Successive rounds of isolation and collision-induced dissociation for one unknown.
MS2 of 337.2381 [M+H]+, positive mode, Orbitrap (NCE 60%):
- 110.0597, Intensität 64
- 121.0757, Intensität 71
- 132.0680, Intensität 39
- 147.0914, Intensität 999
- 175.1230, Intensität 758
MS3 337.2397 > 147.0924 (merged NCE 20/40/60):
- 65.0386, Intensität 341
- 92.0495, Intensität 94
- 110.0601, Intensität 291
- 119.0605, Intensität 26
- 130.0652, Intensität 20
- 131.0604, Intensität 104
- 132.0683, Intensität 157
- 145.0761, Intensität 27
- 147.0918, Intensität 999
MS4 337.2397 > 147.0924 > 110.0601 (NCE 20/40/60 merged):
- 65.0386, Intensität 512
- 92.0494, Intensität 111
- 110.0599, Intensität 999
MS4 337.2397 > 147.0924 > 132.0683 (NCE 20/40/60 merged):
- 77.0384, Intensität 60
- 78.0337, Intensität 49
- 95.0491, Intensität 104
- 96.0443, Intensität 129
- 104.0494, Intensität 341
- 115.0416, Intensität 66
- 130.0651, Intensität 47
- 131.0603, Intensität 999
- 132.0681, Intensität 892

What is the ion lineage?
C21H29N4+ -(C12H18N2)-> C9H11N2+ -(CH3)-> C8H8N2+
{"formula": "C21H28N4", "smiles": "c1ccc(N2CCN(Cc3cccnc3N3CCCCC3)CC2)cc1"}
